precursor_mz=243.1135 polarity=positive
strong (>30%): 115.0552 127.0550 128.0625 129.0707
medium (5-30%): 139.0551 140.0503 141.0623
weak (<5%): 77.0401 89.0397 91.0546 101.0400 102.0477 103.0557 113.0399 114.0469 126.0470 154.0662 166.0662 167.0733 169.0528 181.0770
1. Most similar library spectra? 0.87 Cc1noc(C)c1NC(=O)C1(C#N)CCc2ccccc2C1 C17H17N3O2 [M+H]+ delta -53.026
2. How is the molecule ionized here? [M+H]+
3. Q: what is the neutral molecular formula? C14H14N2O2
4. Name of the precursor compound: N,6-dimethyl-2-oxo-5-phenyl-1,2-dihydropyridine-3-carboxamide
5. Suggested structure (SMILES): CNC(=O)c1cc(-c2ccccc2)c(C)[nH]c1=O
6. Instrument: Bruker timsTOF Pro 2
7. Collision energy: 60 eV
8. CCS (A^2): 156.0
